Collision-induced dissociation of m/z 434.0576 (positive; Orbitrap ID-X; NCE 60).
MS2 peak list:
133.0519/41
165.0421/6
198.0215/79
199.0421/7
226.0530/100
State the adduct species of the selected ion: [M+H]+
Exact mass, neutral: 433.0499
Q: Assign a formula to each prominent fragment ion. 226.0530 C10H12NO3S+; 199.0421 C9H11O3S+; 198.0215 C8H8NO3S+
Which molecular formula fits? C19H16ClN3O5S
Identify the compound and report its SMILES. CCS(=O)(=O)c1ccc2c(c1)N(Cc1nc(-c3ccccc3Cl)no1)C(=O)CO2
Assigned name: 4-{[3-(2-CHLOROPHENYL)-1,2,4-OXADIAZOL-5-YL]METHYL}-6-(ETHANESULFONYL)-3,4-DIHYDRO-2H-1,4-BENZOXAZIN-3-ONE
